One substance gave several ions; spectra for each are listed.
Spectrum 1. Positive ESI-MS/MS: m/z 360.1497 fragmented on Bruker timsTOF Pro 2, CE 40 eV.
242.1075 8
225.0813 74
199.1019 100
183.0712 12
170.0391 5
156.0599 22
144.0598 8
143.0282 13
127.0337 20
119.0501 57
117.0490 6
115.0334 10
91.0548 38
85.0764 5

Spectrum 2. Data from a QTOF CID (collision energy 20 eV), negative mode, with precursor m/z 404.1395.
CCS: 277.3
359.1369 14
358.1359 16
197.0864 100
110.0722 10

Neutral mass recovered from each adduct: 359.1424 from 360.1497 as [M+H]+; 359.1413 from 404.1395 as [M+HCOO]-.
{"formula": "C17H21N5O2S", "fragments": "from the [M+H]+ precursor, 225.0813 C9H13N4OS+, 199.1019 C8H15N4S+, 156.0599 C6H10N3S+, 119.0501 C8H7O+, 91.0548 C7H7+", "smiles": "CCc1nsc(N2CCN(C(=O)NC3COc4ccccc43)CC2)n1", "name": "N-(2,3-dihydro-1-benzofuran-3-yl)-4-(3-ethyl-1,2,4-thiadiazol-5-yl)piperazine-1-carboxamide"}
